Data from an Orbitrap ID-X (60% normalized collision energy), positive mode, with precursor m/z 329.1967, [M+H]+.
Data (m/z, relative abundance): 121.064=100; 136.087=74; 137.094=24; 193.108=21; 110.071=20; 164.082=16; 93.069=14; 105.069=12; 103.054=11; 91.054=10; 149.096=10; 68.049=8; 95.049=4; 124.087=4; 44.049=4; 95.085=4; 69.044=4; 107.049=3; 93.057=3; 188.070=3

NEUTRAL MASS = 328.1899
PRECURSOR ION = C18H25N4O2+
FRAGMENTS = 193.108 C9H13N4O+; 137.094 C7H11N3+; 136.087 C7H10N3+; 121.064 C8H9O+; 110.071 C5H8N3+
DIAGNOSTIC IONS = 91.054 = benzyl/tropylium
FORMULA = C18H24N4O2
RDBE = 9
GROUPS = amide; benzene ring
SMILES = CCOc1ccccc1CCNC(=O)C1CCc2nc(C)nn2C1
